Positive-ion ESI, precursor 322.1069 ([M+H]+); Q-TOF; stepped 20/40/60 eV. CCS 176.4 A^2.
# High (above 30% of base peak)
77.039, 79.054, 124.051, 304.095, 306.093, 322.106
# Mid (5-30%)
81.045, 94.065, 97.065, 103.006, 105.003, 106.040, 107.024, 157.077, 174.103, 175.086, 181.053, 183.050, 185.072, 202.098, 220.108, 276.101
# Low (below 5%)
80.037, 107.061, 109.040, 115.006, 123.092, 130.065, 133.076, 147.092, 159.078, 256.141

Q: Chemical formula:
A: C14H16ClN5O2
Q: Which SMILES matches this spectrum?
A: O=C(NC1CC(Cn2cc(Cl)cn2)CC1O)c1ccnnc1
